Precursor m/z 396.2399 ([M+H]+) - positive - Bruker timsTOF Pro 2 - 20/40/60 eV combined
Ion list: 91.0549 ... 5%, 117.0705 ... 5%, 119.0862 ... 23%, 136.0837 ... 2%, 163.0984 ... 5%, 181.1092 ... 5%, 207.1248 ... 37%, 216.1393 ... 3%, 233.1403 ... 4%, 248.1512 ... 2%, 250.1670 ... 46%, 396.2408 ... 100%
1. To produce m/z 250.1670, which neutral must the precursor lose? C10H10O
2. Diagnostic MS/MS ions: 91.0549 = benzyl/tropylium
3. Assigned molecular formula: C22H29N5O2
4. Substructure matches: amide, aniline nitrogen, benzene ring, piperazine, morpholine, pyrimidine
5. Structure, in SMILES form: CCc1ccccc1CC(=O)N1CCN(c2cc(N3CCOCC3)ncn2)CC1
